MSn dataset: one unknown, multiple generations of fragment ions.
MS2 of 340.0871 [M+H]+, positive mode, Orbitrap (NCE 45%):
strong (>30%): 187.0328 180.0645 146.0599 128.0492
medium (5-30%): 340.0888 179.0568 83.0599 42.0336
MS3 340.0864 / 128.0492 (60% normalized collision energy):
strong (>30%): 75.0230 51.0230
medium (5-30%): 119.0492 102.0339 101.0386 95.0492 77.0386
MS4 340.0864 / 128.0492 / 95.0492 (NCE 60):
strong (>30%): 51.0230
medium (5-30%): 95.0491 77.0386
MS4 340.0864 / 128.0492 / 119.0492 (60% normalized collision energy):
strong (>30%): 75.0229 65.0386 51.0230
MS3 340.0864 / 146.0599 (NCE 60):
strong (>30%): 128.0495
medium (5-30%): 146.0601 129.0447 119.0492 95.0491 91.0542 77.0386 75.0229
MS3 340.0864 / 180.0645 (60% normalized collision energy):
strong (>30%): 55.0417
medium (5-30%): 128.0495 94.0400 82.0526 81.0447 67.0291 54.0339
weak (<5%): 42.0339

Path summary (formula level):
C16H14N5O2S+, minus C7H8N4O2S gives C9H6N+
C16H14N5O2S+, minus C9H6NS gives C7H8N4O2+
What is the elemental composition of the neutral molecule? C16H13N5O2S
Structure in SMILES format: c12ccccc1nc(Sc1nc3c(c(=O)[nH]c(=O)n3C)n1C)cc2
